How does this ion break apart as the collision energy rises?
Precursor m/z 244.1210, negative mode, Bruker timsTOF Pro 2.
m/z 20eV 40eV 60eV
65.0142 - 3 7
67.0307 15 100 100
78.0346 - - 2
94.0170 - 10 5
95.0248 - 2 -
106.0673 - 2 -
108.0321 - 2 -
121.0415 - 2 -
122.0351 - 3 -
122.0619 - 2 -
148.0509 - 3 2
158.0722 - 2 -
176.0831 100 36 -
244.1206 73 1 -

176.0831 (C9H10N3O-) dominates at low energy and 67.0307 (C3H3N2-) at high energy.
Question: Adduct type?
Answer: [M-H]-
Question: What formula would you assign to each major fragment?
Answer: 176.0831 C9H10N3O-, 67.0307 C3H3N2-
Question: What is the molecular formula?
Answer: C12H15N5O
Question: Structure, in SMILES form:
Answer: c1(C(=O)N2CCCC(n3cccn3)C2)ccn[nH]1
